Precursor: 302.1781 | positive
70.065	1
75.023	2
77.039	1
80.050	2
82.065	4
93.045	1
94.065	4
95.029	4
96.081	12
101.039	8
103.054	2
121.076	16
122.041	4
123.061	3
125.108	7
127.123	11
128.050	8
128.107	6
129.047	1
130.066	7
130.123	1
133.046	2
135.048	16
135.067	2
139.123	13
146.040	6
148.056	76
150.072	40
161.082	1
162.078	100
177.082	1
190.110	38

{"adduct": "[M+H]+", "candidate_formulas": "C15H27NO3S (-1.1 ppm), C16H20FN5 (+1.8 ppm), C13H21F2N5O (-2.0 ppm), C11H23N7OS (+7.8 ppm), C10H25ClFN5O2 (+9.1 ppm); 15 CHNOPSFCl formulas within 10 ppm", "formula": "C16H20FN5", "fragments": "190.110 C9H12N5+; 139.123 C8H15N2+; 127.123 C7H15N2+; 121.076 C7H9N2+; 96.081 C6H10N+", "smiles": "CN1CC2CN(Cc3cn(-c4ccc(F)cc4)nn3)CC2C1", "instrument": "Bruker timsTOF Pro 2", "collision_energy": "40 eV", "ccs": "170.9"}
